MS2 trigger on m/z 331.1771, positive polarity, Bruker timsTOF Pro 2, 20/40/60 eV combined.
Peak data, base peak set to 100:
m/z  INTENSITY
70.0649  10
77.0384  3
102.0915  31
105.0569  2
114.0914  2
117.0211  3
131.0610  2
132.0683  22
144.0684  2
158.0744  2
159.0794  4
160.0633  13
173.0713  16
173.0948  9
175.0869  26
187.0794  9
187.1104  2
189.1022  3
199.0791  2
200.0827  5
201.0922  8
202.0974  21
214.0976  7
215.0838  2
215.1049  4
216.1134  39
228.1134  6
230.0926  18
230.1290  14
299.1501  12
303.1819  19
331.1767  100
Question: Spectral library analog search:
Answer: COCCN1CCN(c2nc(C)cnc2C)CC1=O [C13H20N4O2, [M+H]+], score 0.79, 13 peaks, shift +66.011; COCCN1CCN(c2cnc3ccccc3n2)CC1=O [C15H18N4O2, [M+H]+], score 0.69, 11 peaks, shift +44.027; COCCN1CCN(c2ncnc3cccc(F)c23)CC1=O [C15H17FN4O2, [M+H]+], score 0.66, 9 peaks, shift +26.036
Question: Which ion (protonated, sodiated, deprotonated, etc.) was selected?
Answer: [M+H]+
Question: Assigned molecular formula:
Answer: C17H22N4O3
Question: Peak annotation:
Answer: 303.1819 C16H23N4O2+, 230.0926 C12H12N3O2+, 216.1134 C12H14N3O+, 202.0974 C11H12N3O+, 175.0869 C10H11N2O+, 173.0713 C10H9N2O+, 132.0683 C8H8N2+, 102.0915 C5H12NO+
Question: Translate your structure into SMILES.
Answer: COCCN1CCN(c2nc3ccc(OC)cc3nc2C)CC1=O
